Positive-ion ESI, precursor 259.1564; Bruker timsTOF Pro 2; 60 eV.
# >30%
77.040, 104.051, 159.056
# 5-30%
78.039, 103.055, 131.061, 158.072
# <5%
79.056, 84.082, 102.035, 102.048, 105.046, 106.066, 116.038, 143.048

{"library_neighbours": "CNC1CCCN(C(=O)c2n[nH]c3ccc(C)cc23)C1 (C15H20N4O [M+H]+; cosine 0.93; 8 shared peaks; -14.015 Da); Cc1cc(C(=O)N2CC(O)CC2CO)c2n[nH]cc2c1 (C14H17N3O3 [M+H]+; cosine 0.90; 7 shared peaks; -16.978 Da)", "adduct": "[M+H]+", "candidate_formulas": "C11H19FN4O2 (-0.3 ppm), C14H18N4O (+4.1 ppm), C8H20F2N4O3 (-4.7 ppm), C14H26S2 (+5.9 ppm), C9H18F4N4 (+9.2 ppm); 10 CHNOPSFCl formulas within 10 ppm", "formula": "C14H18N4O", "diagnostic_ions": "77.040 = phenyl", "smiles": "Cc1ccc2[nH]nc(C(=O)NC(CN)C3CC3)c2c1", "name": "N-(2-amino-1-cyclopropylethyl)-5-methyl-1H-indazole-3-carboxamide"}
